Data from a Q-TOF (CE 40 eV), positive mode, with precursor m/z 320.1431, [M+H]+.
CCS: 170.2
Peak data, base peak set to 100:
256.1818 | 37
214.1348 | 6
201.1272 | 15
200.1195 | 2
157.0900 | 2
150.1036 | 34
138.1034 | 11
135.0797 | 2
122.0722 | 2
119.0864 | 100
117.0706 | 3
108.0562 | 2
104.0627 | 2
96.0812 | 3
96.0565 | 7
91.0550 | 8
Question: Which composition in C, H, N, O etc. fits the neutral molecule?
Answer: C16H21N3O2S
Question: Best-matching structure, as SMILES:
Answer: Cc1ccc(CS(=O)(=O)c2nnc3n2CCCCC3)cc1C
